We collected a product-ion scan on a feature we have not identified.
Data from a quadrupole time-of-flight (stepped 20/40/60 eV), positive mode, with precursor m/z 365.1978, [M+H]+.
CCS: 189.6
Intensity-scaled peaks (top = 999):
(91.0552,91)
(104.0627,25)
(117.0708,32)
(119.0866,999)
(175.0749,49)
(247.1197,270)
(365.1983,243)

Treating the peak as [M+H]+ leaves a neutral of 365.1978 - 1.0073 = 364.1905 Da.
50 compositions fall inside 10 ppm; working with C21H24N4O2 (+1.6 ppm; RDBE 12).
Breaking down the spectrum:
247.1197 C12H15N4O2+, loss of C9H10
119.0866 C9H11+, loss of C12H14N4O2
117.0708 C9H9+, loss of C12H16N4O2
91.0552 C7H7+, loss of C14H18N4O2; benzyl/tropylium
These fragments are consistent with 6-cyclopropyl-N-[(2,4-dimethylphenyl)methyl]-N,1-dimethyl-3-oxo-1H,2H,3H-pyrazolo[3,4-b]pyridine-4-carboxamide, C21H24N4O2 (Cc1ccc(CN(C)C(=O)c2cc(C3CC3)nc3c2c(=O)[nH]n3C)c(C)c1).
